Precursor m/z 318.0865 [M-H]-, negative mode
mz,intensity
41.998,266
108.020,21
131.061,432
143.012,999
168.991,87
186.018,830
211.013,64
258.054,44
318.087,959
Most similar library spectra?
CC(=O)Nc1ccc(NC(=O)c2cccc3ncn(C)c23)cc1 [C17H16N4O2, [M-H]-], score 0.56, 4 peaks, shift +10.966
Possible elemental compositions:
C9H21NO9S (+0.2 ppm), C13H14ClN7O (-3.3 ppm), C14H17F3NO2P (-3.5 ppm), C10H17N5O5S (-4.0 ppm), C10H22FNO5S2 (+4.5 ppm); 32 CHNOPSFCl formulas within 5 ppm
Which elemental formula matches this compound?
C13H14ClN7O
Determine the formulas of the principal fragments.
211.013 C6H4ClN6O-; 186.018 C5H5ClN5O-; 168.991 C5H2ClN4O-; 143.012 C4H4ClN4-; 131.061 C8H7N2-; 41.998 CNO-
Key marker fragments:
41.998 = cyanate
Please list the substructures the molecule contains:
amide, guanidine, benzene ring, aryl chloride
What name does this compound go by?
Benzamil
Structural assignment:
NC(=NCc1ccccc1)NC(=O)c1nc(Cl)c(N)nc1N
Instrument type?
Orbitrap ID-X
CE:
20% (normalized)
